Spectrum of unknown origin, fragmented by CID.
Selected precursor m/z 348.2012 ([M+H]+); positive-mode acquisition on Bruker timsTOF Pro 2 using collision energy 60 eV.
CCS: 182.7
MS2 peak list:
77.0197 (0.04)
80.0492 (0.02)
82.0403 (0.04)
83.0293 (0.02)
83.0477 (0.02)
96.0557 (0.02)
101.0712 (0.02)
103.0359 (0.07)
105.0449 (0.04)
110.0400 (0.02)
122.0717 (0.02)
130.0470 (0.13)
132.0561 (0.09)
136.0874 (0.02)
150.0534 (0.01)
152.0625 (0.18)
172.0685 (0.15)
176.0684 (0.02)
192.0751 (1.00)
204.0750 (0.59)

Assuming [M+H]+, what neutral mass results? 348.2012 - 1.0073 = 347.1939 Da.
25 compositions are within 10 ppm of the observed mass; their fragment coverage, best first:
C18H23F2N5 +5.1 ppm, 99%
C15H24F3N5O +1.8 ppm, 96%
C11H26N9O2P -2.3 ppm, 93%
The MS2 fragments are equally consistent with C15H24F3N5O and with C18H23F2N5; C15H24F3N5O is the formula (+1.8 ppm, RDBE 5).
Fragment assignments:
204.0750 C8H9F3N3+, loss of C7H16N2O
192.0751 C7H9F3N3+, loss of C8H16N2O
172.0685 C7H8F2N3+, loss of C8H17FN2O
132.0561 C7H6N3+, loss of C8H19F3N2O
103.0359 C5H5F2+, loss of C10H20FN5O
Product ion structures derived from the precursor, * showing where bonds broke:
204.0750 *Cc1nnc2n1CC(C(F)(F)F)CC2
192.0751 *c1nnc2n1CC(C(F)(F)F)CC2
132.0561 *Cc1nnc2n1CC(*)CC2
Best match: n1nc2n(c1CNC(C)C(=O)NC(C)(C)C)CC(C(F)(F)F)CC2 [C15H24F3N5O]
